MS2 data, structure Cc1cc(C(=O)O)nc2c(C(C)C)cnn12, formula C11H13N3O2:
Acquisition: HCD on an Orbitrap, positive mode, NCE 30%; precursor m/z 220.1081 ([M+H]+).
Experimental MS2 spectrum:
(133.0758 2)
(134.0710 3)
(146.0711 5)
(147.0915 8)
(159.0789 7)
(174.1025 16)
(178.0975 2)
(192.1129 100)
(220.1079 11)
